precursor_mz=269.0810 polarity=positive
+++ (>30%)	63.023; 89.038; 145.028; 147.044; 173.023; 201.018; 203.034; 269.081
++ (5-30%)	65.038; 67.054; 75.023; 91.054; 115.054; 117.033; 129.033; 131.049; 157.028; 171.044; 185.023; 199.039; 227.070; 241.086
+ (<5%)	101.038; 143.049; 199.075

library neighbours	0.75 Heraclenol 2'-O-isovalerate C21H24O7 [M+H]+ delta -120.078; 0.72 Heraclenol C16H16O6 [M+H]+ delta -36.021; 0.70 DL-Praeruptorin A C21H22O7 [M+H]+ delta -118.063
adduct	[M+H-H2O]+
formula	C16H14O5
class	Furanocoumarins
smiles	c12ccc(=O)oc1c(OCC1OC1(C)C)c1occc1c2
name	Heraclenin
main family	Apiaceae
instrument	Orbitrap ID-X, MSn scans merged into one pseudo-MS2
collision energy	stepped or merged NCE 20/30/40/60
